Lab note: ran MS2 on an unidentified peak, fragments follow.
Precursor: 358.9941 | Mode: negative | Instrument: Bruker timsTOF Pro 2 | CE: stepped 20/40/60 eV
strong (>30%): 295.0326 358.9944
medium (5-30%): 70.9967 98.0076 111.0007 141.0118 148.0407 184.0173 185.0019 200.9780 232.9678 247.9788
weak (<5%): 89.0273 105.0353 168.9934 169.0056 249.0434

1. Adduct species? [M-H]-
2. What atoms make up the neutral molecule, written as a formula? C13H13ClN2O4S2
3. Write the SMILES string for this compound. COC(=O)c1ccc(S(=O)(=O)NCCc2cscn2)cc1Cl
